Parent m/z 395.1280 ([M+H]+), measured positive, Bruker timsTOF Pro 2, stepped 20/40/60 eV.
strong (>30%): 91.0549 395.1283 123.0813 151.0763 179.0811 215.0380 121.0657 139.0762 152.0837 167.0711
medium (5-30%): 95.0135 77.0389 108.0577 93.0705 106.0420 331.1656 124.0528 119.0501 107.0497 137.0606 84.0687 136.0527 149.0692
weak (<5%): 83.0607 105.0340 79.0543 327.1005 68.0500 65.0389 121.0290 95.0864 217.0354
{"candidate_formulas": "C19H18N6O2S (-1.2 ppm), C17H28FO3PS2 (+1.5 ppm), C18H22N2O6S (+2.2 ppm), C13H29Cl2FN4S2 (+3.2 ppm), C15H27Cl2F3N2S (-4.3 ppm); 175 CHNOPSFCl formulas within 10 ppm", "formula": "C18H22N2O6S", "precursor_ion": "C18H23N2O6S+", "diagnostic_ions": "77.0389 = phenyl", "rdbe": "9", "smiles": "COc1cc(S(=O)(=O)N2CCN(C(=O)c3ccco3)CC2)c(OC)cc1C"}
